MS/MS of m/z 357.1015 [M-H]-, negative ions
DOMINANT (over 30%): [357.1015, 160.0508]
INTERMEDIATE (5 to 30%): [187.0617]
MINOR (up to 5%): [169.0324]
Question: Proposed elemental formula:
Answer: C17H18N4O3S
Question: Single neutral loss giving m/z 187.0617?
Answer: C8H10O2S
Question: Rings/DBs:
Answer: 11
Question: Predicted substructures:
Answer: sulfonamide; benzene ring; pyrazole; pyrimidine
Question: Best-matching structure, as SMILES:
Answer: n12[nH]ccc1nc1c(c2=O)CN(S(=O)(=O)c2ccccc2CC)CC1
Question: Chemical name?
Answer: 7-[(2-ethylphenyl)sulfonyl]-5,6,7,8-tetrahydropyrazolo[1,5-a]pyrido[4,3-d]pyrimidin-9(1H)-one
Question: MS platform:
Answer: Orbitrap ID-X
Question: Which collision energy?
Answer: NCE 20
